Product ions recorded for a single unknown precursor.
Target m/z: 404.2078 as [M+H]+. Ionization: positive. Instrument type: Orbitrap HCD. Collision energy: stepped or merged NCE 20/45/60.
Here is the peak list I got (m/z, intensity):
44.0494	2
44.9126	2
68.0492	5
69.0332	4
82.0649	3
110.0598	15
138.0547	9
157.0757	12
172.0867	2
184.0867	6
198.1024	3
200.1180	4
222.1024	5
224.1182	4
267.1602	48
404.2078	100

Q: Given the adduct [M+H]+, what is the neutral mass? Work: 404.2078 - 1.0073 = 403.2005 Da.
Mass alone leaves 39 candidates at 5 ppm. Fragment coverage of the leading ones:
C23H25N5O2 -0.7 ppm, 98%
C14H27FN9O2P -1.0 ppm, 84%
C20H26FN5O3 -3.6 ppm, 98%
C11H28F2N9O3P -3.9 ppm, 90%
Result: C23H25N5O2 (-0.7 ppm, RDBE 14). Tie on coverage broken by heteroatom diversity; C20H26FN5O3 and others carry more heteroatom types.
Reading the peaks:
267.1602 C16H19N4+, loss of C7H7NO2
222.1024 C14H12N3+, loss of C9H14N2O2
184.0867 C11H10N3+, loss of C12H16N2O2
157.0757 C10H9N2+, loss of C13H17N3O2
138.0547 C7H8NO2+, loss of C16H18N4
110.0598 C6H8NO+, loss of C17H18N4O
68.0492 C4H6N+, loss of C19H20N4O2
Fragment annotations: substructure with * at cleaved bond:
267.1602 *N1CC2CN(c3ccc(-c4ccccc4)nn3)CC2C1
222.1024 *C1CN(c2ccc(-c3ccccc3)nn2)CC1*
157.0757 *c1ccc(-c2ccccc2)nn1
138.0547 *C(=O)Cc1c(C)noc1C
Solution: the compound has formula C23H25N5O2 and SMILES Cc1noc(C)c1CC(=O)N1CC2CN(c3ccc(-c4ccccc4)nn3)CC2C1.
